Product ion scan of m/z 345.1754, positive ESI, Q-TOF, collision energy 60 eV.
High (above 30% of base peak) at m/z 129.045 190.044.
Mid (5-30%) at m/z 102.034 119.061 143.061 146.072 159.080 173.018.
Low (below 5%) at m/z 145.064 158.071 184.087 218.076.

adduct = [M+H]+
formula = C18H24N4OS
smiles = c1cccc2c(N)nc(CSC(C)C(=O)NC3CCCCC3)nc12
